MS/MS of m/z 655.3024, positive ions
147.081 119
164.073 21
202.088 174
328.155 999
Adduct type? [2M+H]+
Elemental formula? C19H21NO4
Precursor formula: C38H43N2O8+
What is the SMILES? c1(OCC(O)COc2ccc3c(c2)CCC(=O)N3)ccccc1C
MS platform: Bruker timsTOF Pro 2
CE: 40 eV
Collision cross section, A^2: 287.9
